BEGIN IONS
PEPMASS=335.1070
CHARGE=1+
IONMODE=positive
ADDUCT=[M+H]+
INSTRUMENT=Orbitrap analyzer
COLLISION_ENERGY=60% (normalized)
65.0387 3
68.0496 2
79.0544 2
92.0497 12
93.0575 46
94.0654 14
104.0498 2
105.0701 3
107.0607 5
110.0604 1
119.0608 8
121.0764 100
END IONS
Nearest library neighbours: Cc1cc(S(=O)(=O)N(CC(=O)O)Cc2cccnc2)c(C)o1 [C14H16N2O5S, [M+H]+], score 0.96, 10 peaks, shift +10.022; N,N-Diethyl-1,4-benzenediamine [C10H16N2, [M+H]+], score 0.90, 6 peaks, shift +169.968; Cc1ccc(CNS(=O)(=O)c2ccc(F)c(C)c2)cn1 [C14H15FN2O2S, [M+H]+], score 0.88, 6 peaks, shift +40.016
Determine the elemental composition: C16H18N2O4S
Which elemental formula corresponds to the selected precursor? C16H19N2O4S+
Translate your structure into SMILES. CCc1ccccc1S(=O)(=O)N(CC(=O)O)Cc1cccnc1
